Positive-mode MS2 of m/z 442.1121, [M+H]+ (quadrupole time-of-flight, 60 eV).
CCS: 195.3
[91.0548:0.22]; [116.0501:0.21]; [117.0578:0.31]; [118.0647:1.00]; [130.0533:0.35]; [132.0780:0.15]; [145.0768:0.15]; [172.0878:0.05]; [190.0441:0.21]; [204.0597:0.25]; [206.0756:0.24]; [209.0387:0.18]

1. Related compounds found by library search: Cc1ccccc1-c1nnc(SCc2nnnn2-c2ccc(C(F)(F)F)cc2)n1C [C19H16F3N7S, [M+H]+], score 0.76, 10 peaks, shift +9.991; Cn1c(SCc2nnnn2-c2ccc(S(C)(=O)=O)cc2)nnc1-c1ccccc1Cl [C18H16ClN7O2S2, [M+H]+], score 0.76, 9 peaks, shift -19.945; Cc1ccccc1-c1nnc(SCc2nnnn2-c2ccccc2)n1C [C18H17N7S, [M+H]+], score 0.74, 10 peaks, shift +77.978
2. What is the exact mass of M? 441.1042
3. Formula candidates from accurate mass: C13H24ClF3N3O6P (+1.1 ppm), C19H19N7O2S2 (+1.5 ppm), C18H20F5NO4S (+3.4 ppm), C18H16ClN9O3 (-3.7 ppm), C13H21ClF5N5O2S (+5.3 ppm); 267 CHNOPSFCl formulas within 10 ppm
4. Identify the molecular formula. C19H19N7O2S2
5. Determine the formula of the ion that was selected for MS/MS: C19H20N7O2S2+
6. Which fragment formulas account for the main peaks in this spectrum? 206.0756 C10H12N3S+; 204.0597 C10H10N3S+; 91.0548 C7H7+
7. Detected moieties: sulfone; thioether; benzene ring
8. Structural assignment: Cc1ccccc1-c1nnc(SCc2nnnn2-c2ccc(S(C)(=O)=O)cc2)n1C
